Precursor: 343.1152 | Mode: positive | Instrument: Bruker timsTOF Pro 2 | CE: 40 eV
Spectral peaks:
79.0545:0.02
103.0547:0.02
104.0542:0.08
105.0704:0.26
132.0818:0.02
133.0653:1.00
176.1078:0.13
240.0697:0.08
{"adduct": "[M+H]+", "formula": "C15H22N2O3S2", "rdbe": "6", "groups": "amide, sulfonamide, thioether, benzene ring", "smiles": "Cc1cc(C)cc(C(=O)NCCS(=O)(=O)N2CCSCC2)c1", "name": "3,5-dimethyl-N-[2-(thiomorpholine-4-sulfonyl)ethyl]benzamide"}
